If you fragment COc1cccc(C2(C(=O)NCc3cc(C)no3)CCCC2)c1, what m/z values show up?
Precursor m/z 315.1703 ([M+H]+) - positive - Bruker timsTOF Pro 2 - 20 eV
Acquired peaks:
(175.112 1.00)[C12H15O+] (315.171 0.09)[C18H23N2O3+] (113.071 0.07)[C5H9N2O+] (121.065 0.05)[C8H9O+]
Ion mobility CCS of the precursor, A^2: 177.9
